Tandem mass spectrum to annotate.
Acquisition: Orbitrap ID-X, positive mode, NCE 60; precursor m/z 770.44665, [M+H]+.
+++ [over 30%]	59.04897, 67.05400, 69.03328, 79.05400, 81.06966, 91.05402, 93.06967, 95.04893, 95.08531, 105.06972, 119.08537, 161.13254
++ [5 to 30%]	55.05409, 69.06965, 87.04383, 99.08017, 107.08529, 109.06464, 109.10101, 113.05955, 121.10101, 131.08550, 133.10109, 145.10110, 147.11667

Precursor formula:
C43H64NO11+
Proposed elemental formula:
C43H63NO11
RDB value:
13
Based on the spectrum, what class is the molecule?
Macrolides and analogues / Milbemycins
Predicted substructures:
lactone; alcohol; methoxy
What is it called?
selamectin
SMILES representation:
COC1CC(OC2C(C)=CCC3CC(CC4(CCC(C)C(C5CCCCC5)O4)O3)OC(=O)C3C=C(C)C(=NO)C4OCC(=CC=CC2C)C34O)OC(C)C1O
